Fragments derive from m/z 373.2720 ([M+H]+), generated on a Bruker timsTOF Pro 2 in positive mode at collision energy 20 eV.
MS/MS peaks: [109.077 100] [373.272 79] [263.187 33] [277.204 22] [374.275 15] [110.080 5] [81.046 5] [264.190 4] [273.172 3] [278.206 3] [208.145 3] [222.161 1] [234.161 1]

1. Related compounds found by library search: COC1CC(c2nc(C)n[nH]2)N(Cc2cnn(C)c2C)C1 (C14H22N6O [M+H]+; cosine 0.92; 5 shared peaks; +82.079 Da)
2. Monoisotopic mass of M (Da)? 372.2638
3. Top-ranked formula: C20H32N6O
4. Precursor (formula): C20H33N6O+
5. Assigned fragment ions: 277.204 C15H25N4O+, 263.187 C14H23N4O+, 109.077 C6H9N2+, 81.046 C4H5N2+
6. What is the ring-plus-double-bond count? 8
7. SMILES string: CCC(C)n1nc(C(=O)N2CCCN(Cc3cnn(CC)c3)CC2)cc1C
